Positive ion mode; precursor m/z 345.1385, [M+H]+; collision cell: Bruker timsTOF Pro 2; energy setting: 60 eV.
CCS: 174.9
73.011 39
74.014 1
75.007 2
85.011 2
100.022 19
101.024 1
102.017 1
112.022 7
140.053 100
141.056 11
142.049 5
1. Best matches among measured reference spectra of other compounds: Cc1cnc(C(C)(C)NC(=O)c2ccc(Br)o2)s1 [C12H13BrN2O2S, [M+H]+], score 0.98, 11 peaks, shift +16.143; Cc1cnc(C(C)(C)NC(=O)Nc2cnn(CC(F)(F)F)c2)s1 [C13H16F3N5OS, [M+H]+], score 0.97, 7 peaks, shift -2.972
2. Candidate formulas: C17H20N4O2S (+1.5 ppm), C19H21ClN2O2 (+6.0 ppm), C14H21F5N2S (-9.7 ppm); 73 CHNOPSFCl formulas within 10 ppm
3. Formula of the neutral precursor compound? C17H20N4O2S
4. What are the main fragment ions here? 140.053 C7H10NS+, 100.022 C4H6NS+
5. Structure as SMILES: Cc1cnc(C(C)(C)NC(=O)NCCOc2ccc(C#N)cc2)s1
